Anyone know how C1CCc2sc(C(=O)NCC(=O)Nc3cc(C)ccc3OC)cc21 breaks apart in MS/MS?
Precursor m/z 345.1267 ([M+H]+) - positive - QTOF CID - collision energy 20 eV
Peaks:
strong (>30%): 151.0223 180.0487 208.0436
medium (5-30%): 138.0924
weak (<5%): 153.0186 209.0425 210.0430
CCS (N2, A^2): 265.6
